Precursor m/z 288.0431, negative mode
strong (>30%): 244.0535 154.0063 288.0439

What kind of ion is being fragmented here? [M-H]-
Formula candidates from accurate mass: C15H12ClNO3 (-0.7 ppm), C13H8FN3O4 (+1.7 ppm), C14H4FN7 (-2.9 ppm); 52 CHNOPSFCl formulas within 10 ppm
MolecularFormula: C15H12ClNO3
Structural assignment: O=C(O)c1cccc(CNC(=O)c2ccc(Cl)cc2)c1
Proper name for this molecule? 3-{[(4-chlorophenyl)formamido]methyl}benzoic acid
MS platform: Bruker timsTOF Pro 2
Collision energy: 20 eV
CCS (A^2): 176.9
